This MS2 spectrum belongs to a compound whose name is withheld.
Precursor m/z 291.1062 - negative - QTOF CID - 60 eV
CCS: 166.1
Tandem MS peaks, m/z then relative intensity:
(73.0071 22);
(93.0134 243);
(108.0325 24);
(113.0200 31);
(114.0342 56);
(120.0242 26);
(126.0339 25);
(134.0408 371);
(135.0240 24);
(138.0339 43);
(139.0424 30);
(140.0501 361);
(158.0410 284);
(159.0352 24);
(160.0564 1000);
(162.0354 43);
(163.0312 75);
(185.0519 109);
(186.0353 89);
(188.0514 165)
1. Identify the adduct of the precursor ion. [M-H]-
2. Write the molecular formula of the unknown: C14H14F2N4O
3. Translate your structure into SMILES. Cc1n[nH]nc1C(=O)N(Cc1ccc(F)cc1F)C1CC1
